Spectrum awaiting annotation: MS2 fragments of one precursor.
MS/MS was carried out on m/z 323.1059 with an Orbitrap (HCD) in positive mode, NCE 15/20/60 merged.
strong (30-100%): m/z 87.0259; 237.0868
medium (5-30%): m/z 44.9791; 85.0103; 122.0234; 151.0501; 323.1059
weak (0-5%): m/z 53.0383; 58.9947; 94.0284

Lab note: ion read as [M+H]+, so M = 323.1059 - 1.0073 = 322.0986 Da.
Searched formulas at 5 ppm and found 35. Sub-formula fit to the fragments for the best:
C15H18N2O4S -0.3 ppm, 100%
C13H20F2N2OS2 +0.3 ppm, 93%
C15H24ClFS2 -1.8 ppm, 92%
m/z 151.0501 is explained by C15H18N2O4S as C7H7N2O2+; no subformula of C13H20F2N2OS2 matches it.
Most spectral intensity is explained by C15H18N2O4S; it sits at -0.3 ppm with RDBE 8.
My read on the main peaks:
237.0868 C11H13N2O4+, loss of C4H6S
151.0501 C7H7N2O2+, loss of C8H12O2S
122.0234 C6H4NO2+, loss of C9H15NO2S
87.0259 C4H7S+, loss of C11H12N2O4
44.9791 CHS+, loss of C14H18N2O4
It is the C15H18N2O4S compound drawn as COC(=O)C1CN(C(=O)c2ccnc(OC3CCSC3)c2)C1.
